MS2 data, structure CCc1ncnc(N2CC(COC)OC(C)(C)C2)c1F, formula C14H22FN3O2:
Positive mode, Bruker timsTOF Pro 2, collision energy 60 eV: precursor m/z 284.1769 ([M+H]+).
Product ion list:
LARGE, above 30% of base peak: 112.0437	127.0583	139.0548	142.0781	154.0783
MEDIUM, 5-30%: 126.0594	141.0827	160.0878
CCS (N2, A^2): 167.1
